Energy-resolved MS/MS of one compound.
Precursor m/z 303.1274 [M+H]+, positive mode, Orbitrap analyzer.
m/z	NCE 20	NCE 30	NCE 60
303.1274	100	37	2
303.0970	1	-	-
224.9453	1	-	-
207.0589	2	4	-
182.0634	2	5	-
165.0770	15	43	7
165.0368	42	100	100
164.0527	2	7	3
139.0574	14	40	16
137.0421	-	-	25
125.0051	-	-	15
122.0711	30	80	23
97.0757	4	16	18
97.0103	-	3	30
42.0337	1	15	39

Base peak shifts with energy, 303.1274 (C15H19N4OS+) first, then 165.0368 (C9H9OS+) at the top of the ramp.
- Key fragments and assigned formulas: 165.0770 C7H9N4O+, 165.0368 C9H9OS+, 139.0574 C8H11S+, 137.0421 C8H9S+, 125.0051 C6H5OS+, 122.0711 C6H8N3+, 97.0757 C5H9N2+, 97.0103 C5H5S+
- Deduce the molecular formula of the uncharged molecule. C15H18N4OS
- Structure, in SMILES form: Cc1nn(C)cc1C=NNC(=O)c1csc2c1CCCC2
